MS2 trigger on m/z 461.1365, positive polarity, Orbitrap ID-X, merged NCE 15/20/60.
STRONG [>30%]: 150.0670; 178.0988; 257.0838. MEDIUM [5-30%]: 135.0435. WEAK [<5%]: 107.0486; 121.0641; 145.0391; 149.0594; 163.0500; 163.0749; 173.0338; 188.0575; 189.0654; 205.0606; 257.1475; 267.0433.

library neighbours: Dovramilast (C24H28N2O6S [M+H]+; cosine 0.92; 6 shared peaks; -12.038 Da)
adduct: [M+H]+
formula: C22H24N2O7S
class: Isoindoles and derivatives / Isoindolines
groups: amide, imide, sulfone, methoxy, benzene ring
smiles: c1c(C(CS(C)(=O)=O)N2C(=O)c3cccc(NC(C)=O)c3C2=O)ccc(OC)c1OCC
name: Apremilast
